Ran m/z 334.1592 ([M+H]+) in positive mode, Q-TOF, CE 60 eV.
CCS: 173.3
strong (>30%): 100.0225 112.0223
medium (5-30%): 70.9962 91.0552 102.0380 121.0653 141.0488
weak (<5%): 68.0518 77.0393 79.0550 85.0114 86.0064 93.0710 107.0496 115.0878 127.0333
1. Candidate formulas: C17H23N3O2S (+2.5 ppm), C14H27N3O2S2 (-7.6 ppm), C8H22F2N7O3P (+8.8 ppm); 48 CHNOPSFCl formulas within 10 ppm
2. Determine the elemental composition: C17H23N3O2S
3. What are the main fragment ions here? 141.0488 C6H9N2S+, 121.0653 C8H9O+, 112.0223 C5H6NS+, 100.0225 C4H6NS+, 91.0552 C7H7+
4. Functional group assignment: urea; benzene ring; thiazole
5. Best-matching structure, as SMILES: Cc1ccc(OCC(C)NC(=O)N(C)Cc2cnc(C)s2)cc1
